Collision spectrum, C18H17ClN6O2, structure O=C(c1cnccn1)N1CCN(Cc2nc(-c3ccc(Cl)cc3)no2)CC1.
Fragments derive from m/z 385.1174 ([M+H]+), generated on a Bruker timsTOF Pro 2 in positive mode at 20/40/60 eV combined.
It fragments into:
# M/Z;RA;assignment
79.0290;10;C4H3N2+
97.0762;5;C5H9N2+
98.0840;35;C5H10N2+
106.0401;3;C5H4N3+
107.0242;5;C5H3N2O+
150.0668;13;C7H8N3O+
176.0825;8;C9H10N3O+
205.1092;100;C10H13N4O+
